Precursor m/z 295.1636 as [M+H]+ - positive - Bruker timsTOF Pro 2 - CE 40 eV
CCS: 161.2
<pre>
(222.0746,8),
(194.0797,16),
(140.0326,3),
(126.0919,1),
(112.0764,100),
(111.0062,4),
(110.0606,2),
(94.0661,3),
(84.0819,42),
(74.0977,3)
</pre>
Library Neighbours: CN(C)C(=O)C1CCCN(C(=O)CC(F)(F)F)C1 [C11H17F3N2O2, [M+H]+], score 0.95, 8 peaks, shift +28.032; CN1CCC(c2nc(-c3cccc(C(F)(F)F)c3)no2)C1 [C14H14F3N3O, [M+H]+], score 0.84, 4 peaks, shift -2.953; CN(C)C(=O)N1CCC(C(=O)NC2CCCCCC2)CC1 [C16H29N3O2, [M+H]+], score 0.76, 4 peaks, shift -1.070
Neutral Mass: 294.1555
Candidate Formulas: C9H23N6O3P (-2.0 ppm), C13H21F3N2O2 (+2.8 ppm), C11H18N8O2 (+3.6 ppm); 19 CHNOPSFCl formulas within 10 ppm
Formula: C13H21F3N2O2
Fragments: 222.0746 C9H11F3NO2+, 194.0797 C8H11F3NO+, 112.0764 C6H10NO+, 111.0062 C3H2F3O+, 84.0819 C5H10N+
Name: N-methyl-N-(propan-2-yl)-1-(3,3,3-trifluoropropanoyl)piperidine-3-carboxamide
Smiles: FC(F)(F)CC(=O)N1CCCC(C(=O)N(C)C(C)C)C1
